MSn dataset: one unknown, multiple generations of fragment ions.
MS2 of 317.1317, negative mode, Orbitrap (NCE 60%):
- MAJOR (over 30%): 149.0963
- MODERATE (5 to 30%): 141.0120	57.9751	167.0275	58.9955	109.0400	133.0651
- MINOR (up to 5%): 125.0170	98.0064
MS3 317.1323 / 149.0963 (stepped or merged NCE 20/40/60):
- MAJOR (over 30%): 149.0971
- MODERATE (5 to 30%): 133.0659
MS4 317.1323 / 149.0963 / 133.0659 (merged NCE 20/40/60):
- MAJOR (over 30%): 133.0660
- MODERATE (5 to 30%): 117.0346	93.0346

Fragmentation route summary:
C17H21N2O2S-, minus C7H8N2OS gives C10H13O-, minus CH4 gives C9H9O-
By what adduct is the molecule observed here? [M-H]-. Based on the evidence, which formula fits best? C17H22N2O2S. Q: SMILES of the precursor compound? Cc1cc(=O)nc(SCCOc2ccc(C(C)(C)C)cc2)[nH]1.
